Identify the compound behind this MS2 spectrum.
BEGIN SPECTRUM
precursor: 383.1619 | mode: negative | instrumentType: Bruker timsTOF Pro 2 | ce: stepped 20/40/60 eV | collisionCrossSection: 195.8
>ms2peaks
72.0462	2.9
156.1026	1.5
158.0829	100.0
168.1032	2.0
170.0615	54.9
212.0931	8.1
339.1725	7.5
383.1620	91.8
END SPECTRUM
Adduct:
[M-H]-
Can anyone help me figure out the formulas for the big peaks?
212.0931 C10H14NO4-, 170.0615 C11H8NO-, 158.0829 C7H12NO3-
Label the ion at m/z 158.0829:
C7H12NO3-
Neutral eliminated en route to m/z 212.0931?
C11H9NO
MolecularFormula:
C21H24N2O5
How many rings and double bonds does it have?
11
Connectivity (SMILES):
O=C(NCCC(=O)N(CC(=O)O)C1CCOCC1)c1ccc2ccccc2c1
Substance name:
2-{3-[(naphthalen-2-yl)formamido]-N-(oxan-4-yl)propanamido}acetic acid
